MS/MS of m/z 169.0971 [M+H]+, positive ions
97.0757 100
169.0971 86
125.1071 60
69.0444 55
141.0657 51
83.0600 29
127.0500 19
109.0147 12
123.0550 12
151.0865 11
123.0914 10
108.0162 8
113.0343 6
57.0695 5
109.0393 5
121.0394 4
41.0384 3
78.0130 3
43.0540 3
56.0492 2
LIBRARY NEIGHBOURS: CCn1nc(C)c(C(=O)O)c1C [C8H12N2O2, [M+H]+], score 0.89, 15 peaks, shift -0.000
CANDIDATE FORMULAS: C8H12N2O2 (-0.3 ppm)
FORMULA: C8H12N2O2
NEUTRAL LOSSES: C2H4 (ethylene) to 141.0657, CO2 (carbon dioxide) to 125.1071
SMILES: n1cc(C(=O)O)c(CC)n1CC
NAME: 1,5-diethyl-1H-pyrazole-4-carboxylic acid
INSTRUMENT: Orbitrap ID-X
COLLISION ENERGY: NCE 30%
